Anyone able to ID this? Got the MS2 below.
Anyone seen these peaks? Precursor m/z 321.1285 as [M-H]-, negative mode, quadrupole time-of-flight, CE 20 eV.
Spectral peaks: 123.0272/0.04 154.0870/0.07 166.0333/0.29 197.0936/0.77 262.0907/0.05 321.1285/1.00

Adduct [M-H]- -> M = 321.1285 + 1.0073 = 322.1358 Da
45 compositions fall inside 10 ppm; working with C16H22N2O3S (+2.1 ppm; RDBE 7).
With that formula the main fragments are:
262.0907 C14H16NO2S-, loss of C2H5NO
197.0936 C9H13N2O3-, loss of C7H8S
166.0333 C8H8NOS-, loss of C8H13NO2
154.0870 C8H12NO2-, loss of C8H9NOS
123.0272 C7H7S-, loss of C9H14N2O3
Substructures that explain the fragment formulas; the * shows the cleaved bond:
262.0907 *C(NC(=O)c1sccc1C1CC1)C1CCOCC1
197.0936 *C(=O)NC(CC(N)=O)C1CCOCC1
166.0333 *NC(=O)c1sccc1C1CC1
154.0870 *C(CC(N)=O)C1CCOCC1
The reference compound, NC(=O)CC(NC(=O)c1sccc1C1CC1)C1CCOCC1, has the formula C16H22N2O3S.
